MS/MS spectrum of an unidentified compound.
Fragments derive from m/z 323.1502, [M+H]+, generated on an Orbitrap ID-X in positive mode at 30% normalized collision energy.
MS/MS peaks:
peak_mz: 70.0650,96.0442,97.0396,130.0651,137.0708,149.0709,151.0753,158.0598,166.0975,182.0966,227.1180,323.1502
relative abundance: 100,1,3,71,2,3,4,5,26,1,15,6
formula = C18H18N4O2
groups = amide; benzene ring; indole; pyrrolidine
smiles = C(C(=O)N1CCC(Oc2cnccn2)C1)c1c[nH]c2ccccc12
